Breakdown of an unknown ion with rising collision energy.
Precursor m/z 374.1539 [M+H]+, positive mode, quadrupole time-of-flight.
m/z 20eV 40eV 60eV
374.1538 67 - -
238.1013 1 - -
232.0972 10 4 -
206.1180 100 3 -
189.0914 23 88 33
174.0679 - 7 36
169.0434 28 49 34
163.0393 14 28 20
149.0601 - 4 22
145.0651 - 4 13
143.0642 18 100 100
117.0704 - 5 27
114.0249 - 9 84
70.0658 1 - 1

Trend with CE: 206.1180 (C12H16NO2+) dominant early, 143.0642 (C6H11N2S+) dominant late.
fragments: 206.1180 C12H16NO2+; 189.0914 C12H13O2+; 169.0434 C7H9N2OS+; 149.0601 C9H9O2+; 145.0651 C10H9O+; 143.0642 C6H11N2S+; 117.0704 C9H9+; 114.0249 C4H6N2S+
formula: C19H23N3O3S
smiles: CCCc1csc(NC(=O)N2CCCC2c2ccc3c(c2)OCCO3)n1
